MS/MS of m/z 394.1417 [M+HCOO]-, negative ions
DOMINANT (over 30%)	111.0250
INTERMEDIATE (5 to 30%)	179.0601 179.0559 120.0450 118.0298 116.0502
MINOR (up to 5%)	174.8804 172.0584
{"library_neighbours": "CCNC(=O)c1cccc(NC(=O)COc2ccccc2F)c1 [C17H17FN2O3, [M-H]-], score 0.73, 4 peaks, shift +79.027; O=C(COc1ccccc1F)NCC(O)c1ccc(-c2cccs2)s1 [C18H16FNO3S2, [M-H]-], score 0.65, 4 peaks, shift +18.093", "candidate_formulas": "C17H20FN3O4 (-0.8 ppm), C19H24ClNO3 (-2.8 ppm), C11H25ClFN3O6 (+5.5 ppm), C9H25ClFN7O2S (-8.0 ppm), C12H26F2NO6P (-8.8 ppm); 65 CHNOPSFCl formulas within 10 ppm", "formula": "C17H20FN3O4", "precursor_ion": "C18H21FN3O6-", "groups": "amide; alcohol; benzene ring; pyrrolidine; aryl fluoride", "smiles": "CCC(Oc1ccccc1F)C(=O)N1CC(O)CC1c1nc(C)no1", "instrument": "Bruker timsTOF Pro 2", "collision_energy": "60 eV", "ccs": "191.1"}
